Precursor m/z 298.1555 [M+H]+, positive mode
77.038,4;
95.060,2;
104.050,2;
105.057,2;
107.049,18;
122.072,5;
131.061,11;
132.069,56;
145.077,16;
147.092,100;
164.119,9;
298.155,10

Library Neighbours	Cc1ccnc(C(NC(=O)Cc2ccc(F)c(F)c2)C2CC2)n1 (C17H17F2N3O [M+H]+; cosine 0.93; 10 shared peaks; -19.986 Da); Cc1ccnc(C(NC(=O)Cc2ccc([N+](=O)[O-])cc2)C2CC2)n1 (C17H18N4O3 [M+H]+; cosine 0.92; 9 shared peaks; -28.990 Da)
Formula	C17H19N3O2
Fragments	147.092 C9H11N2+; 145.077 C9H9N2+; 132.069 C8H8N2+; 131.061 C8H7N2+; 107.049 C7H7O+
Smiles	c1(CC(=O)NC(c2nccc(C)n2)C2CC2)ccc(O)cc1
Name	N-[cyclopropyl(4-methylpyrimidin-2-yl)methyl]-2-(4-hydroxyphenyl)acetamide
Instrument	Bruker timsTOF Pro 2
Collision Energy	20/40/60 eV combined
Ccs	171.9
